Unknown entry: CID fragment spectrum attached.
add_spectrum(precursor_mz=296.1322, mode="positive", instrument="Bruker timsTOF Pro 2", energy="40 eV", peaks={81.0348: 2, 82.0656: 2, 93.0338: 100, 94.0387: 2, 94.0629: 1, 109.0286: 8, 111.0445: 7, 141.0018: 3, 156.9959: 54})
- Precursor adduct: [M+H-H2O]+
- Chemical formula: C15H23NO4S
- Report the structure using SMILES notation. CC(C)Oc1ccc(S(=O)(=O)N(C)CC2(CO)CC2)cc1
